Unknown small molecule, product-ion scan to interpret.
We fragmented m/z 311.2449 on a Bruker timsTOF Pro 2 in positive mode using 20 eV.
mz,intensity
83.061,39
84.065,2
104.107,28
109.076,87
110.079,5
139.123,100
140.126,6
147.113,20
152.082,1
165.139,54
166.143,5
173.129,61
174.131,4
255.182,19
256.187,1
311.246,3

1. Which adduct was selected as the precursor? [M+H]+
2. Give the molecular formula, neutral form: C16H30N4O2
3. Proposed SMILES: Cc1nn(C(C)(C)C)cc1C(C)NC(=O)NC(CO)C(C)C
